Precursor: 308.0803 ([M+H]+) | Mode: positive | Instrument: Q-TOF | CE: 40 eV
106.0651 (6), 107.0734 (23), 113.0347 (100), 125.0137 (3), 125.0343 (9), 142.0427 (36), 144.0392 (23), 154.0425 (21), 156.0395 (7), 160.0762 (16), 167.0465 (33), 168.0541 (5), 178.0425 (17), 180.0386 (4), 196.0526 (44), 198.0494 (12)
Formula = C14H14ClN3O3
Rdbe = 9
Smiles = Cc1ccc(NC(=O)CCn2[nH]c(=O)ccc2=O)cc1Cl
Name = N-(3-chloro-4-methylphenyl)-3-(3,6-dioxo-1,2,3,6-tetrahydropyridazin-1-yl)propanamide
